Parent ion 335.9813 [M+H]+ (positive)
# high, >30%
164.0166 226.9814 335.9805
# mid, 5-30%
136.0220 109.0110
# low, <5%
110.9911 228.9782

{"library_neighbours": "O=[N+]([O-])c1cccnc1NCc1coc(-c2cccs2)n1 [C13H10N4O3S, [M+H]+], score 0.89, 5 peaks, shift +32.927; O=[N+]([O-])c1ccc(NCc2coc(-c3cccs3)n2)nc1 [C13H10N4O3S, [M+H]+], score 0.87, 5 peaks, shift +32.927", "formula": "C13H10BrN3OS", "fragments": "164.0166 C8H6NOS+; 136.0220 C7H6NS+", "groups": "pyridine, thiophene, aryl bromide", "smiles": "Brc1cccnc1NCc1coc(-c2cccs2)n1", "instrument": "Bruker timsTOF Pro 2", "collision_energy": "20 eV", "ccs": "161.9"}
